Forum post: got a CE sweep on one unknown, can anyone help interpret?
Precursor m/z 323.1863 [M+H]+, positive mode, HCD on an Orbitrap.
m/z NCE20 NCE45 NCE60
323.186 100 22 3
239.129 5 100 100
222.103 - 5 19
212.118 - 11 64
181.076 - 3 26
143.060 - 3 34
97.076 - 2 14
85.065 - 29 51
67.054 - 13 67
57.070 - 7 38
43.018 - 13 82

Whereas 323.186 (C19H23N4O+) is the most intense fragment under gentle conditions, 239.129 (C14H15N4+) prevails under harsh ones.
fragments	239.129 C14H15N4+, 222.103 C14H12N3+, 212.118 C13H14N3+, 85.065 C5H9O+, 67.054 C5H7+, 57.070 C4H9+, 43.018 C2H3O+
formula	C19H22N4O
smiles	c1(-c2cnn3c(NCC4CCCO4)c(C)c(C)nc23)ccccc1
